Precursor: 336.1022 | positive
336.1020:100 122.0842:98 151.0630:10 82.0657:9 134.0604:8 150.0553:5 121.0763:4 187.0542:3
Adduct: [M+H]+
Formula: C15H17N3O4S
Smiles: O=C(O)c1ccc(N(C)S(=O)(=O)c2cnc3n2CCCC3)cc1
Instrument: Bruker timsTOF Pro 2
Collision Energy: stepped 20/40/60 eV
Ccs: 175.1
